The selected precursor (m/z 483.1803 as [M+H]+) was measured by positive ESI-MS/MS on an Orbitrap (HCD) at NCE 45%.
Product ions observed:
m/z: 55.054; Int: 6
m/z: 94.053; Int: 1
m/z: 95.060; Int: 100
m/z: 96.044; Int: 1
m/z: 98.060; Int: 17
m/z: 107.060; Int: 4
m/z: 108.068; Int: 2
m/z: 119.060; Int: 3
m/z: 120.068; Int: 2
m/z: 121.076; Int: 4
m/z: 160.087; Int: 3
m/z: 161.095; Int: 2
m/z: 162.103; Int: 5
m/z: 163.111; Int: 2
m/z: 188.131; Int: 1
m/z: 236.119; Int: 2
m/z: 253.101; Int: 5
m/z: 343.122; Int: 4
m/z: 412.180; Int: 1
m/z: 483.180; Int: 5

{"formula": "C23H26N6O4S", "groups": "amide; aniline nitrogen; sulfonamide; benzene ring; pyridine; piperazine; pyrrolidine", "smiles": "Cc1ccc(-c2noc(C(=O)N3CCCC3)n2)cc1S(=O)(=O)N1CCN(c2ccccn2)CC1", "name": "1-{2-METHYL-5-[5-(PYRROLIDINE-1-CARBONYL)-1,2,4-OXADIAZOL-3-YL]BENZENESULFONYL}-4-(PYRIDIN-2-YL)PIPERAZINE"}
